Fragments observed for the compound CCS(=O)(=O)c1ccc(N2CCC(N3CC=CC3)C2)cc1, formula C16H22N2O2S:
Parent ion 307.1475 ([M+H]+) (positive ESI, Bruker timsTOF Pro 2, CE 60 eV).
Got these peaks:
strong (>30%): 145.0890
medium (5-30%): 144.0812 143.0739 130.0663 119.0733 118.0652 117.0576 105.0575 104.0496 103.0419 76.0306
weak (<5%): 170.0276 94.0652 91.0542 90.0463 77.0383
